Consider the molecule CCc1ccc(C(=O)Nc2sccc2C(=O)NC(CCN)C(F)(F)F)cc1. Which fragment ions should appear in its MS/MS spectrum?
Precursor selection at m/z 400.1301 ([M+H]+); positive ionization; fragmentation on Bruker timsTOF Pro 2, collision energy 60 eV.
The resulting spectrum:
mz,intensity,formula
133.0652,999,C9H9O+
105.0704,479,C8H9+
126.0014,242,
79.0549,229,
103.0548,177,C8H7+
77.0393,125,
126.0529,50,C4H7F3N+
98.0064,48,C4H4NS+
